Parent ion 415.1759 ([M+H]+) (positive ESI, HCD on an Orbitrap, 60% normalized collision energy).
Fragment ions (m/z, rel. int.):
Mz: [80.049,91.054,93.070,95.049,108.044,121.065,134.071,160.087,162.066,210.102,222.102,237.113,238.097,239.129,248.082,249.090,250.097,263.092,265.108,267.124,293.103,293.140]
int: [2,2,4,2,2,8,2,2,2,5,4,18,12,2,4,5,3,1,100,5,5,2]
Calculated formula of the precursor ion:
C24H23N4O3+
Anyone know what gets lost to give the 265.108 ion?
C9H10O2
Q: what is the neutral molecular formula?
C24H22N4O3
SMILES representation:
CC(Oc1ccccc1)C(=O)N1CCc2c(nc3cc(-c4ccccc4)[nH]n3c2=O)C1
